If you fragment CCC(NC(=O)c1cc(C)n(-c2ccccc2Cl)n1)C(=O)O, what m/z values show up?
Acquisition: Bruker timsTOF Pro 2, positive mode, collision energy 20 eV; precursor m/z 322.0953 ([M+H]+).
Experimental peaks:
219.033 (100), 237.043 (10), 276.090 (34), 322.096 (6)
